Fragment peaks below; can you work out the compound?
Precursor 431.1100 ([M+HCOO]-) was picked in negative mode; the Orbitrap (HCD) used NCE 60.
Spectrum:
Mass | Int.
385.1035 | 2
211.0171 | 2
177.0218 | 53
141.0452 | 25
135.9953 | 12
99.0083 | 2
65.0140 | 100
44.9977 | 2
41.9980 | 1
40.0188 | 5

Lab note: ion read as [M+HCOO]-, so M = 431.1100 - 44.9982 = 386.1118 Da.
formula_candidates=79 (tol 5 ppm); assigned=C17H18ClF3N4O; error=-0.8 ppm; rdbe=9
Fragment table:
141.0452 C9H5N2-, loss of C9H14ClF3N2O3
65.0140 C3HN2-, loss of C15H18ClF3N2O3
40.0188 C2H2N-, loss of C16H17ClF3N3O3
Fragmentation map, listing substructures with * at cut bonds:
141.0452 *c1cc(-c2ccccc2*)n[nH]1
65.0140 *c1cc(*)[nH]n1
Result: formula C17H18ClF3N4O, SMILES O=C(NCC1CCN(CC(F)(F)F)C1)c1cc(-c2ccccc2Cl)n[nH]1
WARNING: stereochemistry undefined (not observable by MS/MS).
